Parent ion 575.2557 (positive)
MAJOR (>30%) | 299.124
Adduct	[2M+Na]+
Neutral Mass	276.1335
Formula	C12H16N6O2
Fragments	299.124 C12H16N6NaO2+
Instrument	Bruker timsTOF Pro 2
Collision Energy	stepped 20/40/60 eV
Ccs	226.3
